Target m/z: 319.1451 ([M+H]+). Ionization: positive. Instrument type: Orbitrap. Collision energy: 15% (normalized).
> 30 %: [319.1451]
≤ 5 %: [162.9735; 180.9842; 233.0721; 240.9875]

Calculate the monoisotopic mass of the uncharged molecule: 318.1380. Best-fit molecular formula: C17H19FN2O3. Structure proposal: CCC1(C)COCCN1C(=O)c1cc(=O)[nH]c2ccc(F)cc12.
